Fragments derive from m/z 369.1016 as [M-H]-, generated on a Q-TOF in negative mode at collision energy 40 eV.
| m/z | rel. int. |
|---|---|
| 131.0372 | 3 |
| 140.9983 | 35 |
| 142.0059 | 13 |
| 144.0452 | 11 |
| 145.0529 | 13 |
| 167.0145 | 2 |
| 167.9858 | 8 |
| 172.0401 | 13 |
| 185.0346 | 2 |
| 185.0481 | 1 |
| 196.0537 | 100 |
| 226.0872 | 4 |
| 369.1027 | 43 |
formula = C20H19ClN2O3
smiles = CCC1CN(C(=O)Cc2ccc3c(c2)NC(=O)C3)c2cccc(Cl)c2O1
name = 6-[2-(8-chloro-2-ethyl-3,4-dihydro-2H-1,4-benzoxazin-4-yl)-2-oxoethyl]-2,3-dihydro-1H-indol-2-one
